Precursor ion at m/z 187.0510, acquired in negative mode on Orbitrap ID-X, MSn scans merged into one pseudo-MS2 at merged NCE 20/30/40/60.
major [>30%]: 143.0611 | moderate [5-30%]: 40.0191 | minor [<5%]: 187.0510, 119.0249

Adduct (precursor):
[M-H]-
Candidate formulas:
C10H8N2O2 (-1.6 ppm), C7H12ClF3 (+1.7 ppm), C5H9ClN6 (+2.9 ppm)
Give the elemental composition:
C10H8N2O2
Which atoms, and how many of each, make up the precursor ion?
C10H7N2O2-
Which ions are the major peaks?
143.0611 C9H7N2-
What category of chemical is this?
Organoheterocyclic compounds > Azoles
Structure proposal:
O=C(O)c1cnc(-c2ccccc2)[nH]1
